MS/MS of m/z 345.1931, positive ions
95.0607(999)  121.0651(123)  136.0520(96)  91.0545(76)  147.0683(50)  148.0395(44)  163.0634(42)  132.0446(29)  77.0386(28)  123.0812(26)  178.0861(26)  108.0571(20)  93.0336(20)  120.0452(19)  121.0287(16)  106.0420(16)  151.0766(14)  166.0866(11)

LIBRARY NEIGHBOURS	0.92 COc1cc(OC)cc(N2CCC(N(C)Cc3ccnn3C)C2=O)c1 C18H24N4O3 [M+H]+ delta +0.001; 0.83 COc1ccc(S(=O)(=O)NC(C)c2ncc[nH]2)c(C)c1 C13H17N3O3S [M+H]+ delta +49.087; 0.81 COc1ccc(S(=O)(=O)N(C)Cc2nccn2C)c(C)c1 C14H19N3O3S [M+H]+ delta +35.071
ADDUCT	[M+H]+
FORMULA	C18H24N4O3
DIAGNOSTIC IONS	77.0386 = phenyl
RDBE	9
SMILES	COc1cc(OC)cc(N2CCC(N(C)Cc3cnn(C)c3)C2=O)c1
NAME	1-(3,5-dimethoxyphenyl)-3-{methyl[(1-methyl-1H-pyrazol-4-yl)methyl]amino}pyrrolidin-2-one
INSTRUMENT	Bruker timsTOF Pro 2
COLLISION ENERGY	60 eV
CCS	180.0
